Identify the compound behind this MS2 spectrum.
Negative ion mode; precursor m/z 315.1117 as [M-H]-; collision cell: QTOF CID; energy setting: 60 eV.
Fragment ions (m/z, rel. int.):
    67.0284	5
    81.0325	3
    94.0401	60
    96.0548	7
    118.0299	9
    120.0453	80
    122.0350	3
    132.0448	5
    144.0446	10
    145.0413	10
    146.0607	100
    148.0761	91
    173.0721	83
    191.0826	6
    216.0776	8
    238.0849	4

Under [M-H]-, neutral M equals 315.1117 + 1.0073 = 316.1190 Da.
Of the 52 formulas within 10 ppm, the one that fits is C15H16N4O4 (+5.8 ppm, RDBE 10).
Taking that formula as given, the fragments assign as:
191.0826 C10H11N2O2-, loss of C5H4N2O2
173.0721 C10H9N2O-, loss of C5H6N2O3
148.0761 C9H10NO-, loss of C6H5N3O3
146.0607 C9H8NO-, loss of C6H7N3O3
145.0413 C8H5N2O-, loss of C7H10N2O3
144.0446 C9H6NO-, loss of C6H9N3O3
120.0453 C7H6NO-, loss of C8H9N3O3
118.0299 C7H4NO-, loss of C8H11N3O3
94.0401 C4H4N3-, loss of C11H11NO4
Identified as c12cc(C(=O)Nc3ccn(CC(=O)O)n3)c(=O)[nH]c1CCCC2 (molecular formula C15H16N4O4).
